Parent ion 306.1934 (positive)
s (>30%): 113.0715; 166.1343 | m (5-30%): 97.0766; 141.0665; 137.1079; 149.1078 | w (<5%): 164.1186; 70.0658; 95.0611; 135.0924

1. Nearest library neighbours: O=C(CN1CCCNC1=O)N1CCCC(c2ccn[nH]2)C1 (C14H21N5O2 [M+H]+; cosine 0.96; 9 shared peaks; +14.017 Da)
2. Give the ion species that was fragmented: [M+H]+
3. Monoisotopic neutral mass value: 305.1852
4. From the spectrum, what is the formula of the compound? C15H23N5O2
5. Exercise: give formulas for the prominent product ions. 166.1343 C9H16N3+; 141.0665 C6H9N2O2+; 137.1079 C8H13N2+; 113.0715 C5H9N2O+; 97.0766 C5H9N2+
6. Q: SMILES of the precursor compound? Cc1cc(C2CCCN(C(=O)CN3CCCNC3=O)C2)[nH]n1
7. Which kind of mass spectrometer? Bruker timsTOF Pro 2
8. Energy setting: 40 eV
9. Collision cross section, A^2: 168.0
